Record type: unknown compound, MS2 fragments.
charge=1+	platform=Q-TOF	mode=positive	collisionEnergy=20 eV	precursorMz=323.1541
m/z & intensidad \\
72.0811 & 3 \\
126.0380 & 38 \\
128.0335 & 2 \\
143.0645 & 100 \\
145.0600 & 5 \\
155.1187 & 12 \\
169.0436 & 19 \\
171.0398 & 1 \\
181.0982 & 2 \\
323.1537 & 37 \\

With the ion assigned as [M+H]+, the free molecule has mass 323.1541 - 1.0073 = 322.1468.
Candidates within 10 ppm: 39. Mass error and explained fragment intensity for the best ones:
C15H22N4O2S +1.5 ppm, 97%
C12H23FN4O3S -2.1 ppm, 97%
C13H27N2O3PS -3.7 ppm, 96%
Tied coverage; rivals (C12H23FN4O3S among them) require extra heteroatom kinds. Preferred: C15H22N4O2S, +1.5 ppm, RDBE 7.
Fragment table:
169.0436 C7H9N2OS+, loss of C8H14N2O
155.1187 C8H15N2O+, loss of C7H8N2OS
143.0645 C6H11N2S+, loss of C9H12N2O2
126.0380 C6H8NS+, loss of C9H15N3O2
Thus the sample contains 1-[(1-cyclopropyl-5-oxopyrrolidin-3-yl)methyl]-3-[(2-ethyl-1,3-thiazol-4-yl)methyl]urea (C15H22N4O2S), drawn as N(CC1CC(=O)N(C2CC2)C1)C(=O)NCc1csc(CC)n1.
